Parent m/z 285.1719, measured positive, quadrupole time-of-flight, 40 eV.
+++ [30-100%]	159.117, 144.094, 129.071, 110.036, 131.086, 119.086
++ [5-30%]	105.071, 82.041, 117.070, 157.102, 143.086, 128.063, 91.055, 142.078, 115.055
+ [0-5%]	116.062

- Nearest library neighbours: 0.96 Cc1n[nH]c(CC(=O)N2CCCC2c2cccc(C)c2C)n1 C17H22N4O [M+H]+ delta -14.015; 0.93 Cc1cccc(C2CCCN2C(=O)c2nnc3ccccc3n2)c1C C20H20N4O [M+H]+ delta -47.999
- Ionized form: [M+H]+
- Anyone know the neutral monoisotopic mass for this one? 284.1637
- Top-ranked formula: C16H20N4O
- What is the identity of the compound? 1-[2-(3,4-dimethylphenyl)pyrrolidin-1-yl]-2-(1H-1,2,4-triazol-3-yl)ethan-1-one
- Connectivity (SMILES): Cc1ccc(C2CCCN2C(=O)Cc2nc[nH]n2)cc1C
